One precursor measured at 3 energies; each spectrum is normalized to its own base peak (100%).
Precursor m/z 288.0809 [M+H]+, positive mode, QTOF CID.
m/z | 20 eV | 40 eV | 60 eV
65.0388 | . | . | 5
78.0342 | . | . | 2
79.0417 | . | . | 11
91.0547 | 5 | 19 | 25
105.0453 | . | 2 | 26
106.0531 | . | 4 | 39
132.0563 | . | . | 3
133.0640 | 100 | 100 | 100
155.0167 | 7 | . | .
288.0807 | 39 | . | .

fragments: 91.0547 C7H7+
formula: C14H13N3O2S
smiles: Cc1ccc(S(=O)(=O)Nc2nc3ccccc3[nH]2)cc1
name: N-(1H-1,3-benzodiazol-2-yl)-4-methylbenzene-1-sulfonamide
